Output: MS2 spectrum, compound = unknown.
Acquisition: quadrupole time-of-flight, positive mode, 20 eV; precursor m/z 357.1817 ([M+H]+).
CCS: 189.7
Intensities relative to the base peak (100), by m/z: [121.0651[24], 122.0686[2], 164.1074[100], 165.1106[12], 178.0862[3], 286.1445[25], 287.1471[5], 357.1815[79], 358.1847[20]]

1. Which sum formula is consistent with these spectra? C20H24N2O4
2. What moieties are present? amide; methoxy; tertiary amine; benzene ring
3. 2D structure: COc1cccc(CN(C)CC(=O)Nc2ccc3c(c2)OCCCO3)c1
4. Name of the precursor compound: N-(3,4-dihydro-2H-1,5-benzodioxepin-7-yl)-2-{[(3-methoxyphenyl)methyl](methyl)amino}acetamide
